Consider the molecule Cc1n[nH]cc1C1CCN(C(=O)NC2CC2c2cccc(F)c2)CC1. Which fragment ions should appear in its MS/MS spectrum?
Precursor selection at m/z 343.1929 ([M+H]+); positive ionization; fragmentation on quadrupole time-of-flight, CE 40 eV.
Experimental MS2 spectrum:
'95.0605','100'  '164.0823','90'  '149.1079','70'  '121.0766','24'
'192.1141','21'  '107.0607','19'  '135.0919','14'  '147.0919','10'
'108.0807','9'  '83.0606','8'  '134.0846','7'  '93.0576','6'
CCS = 192.8
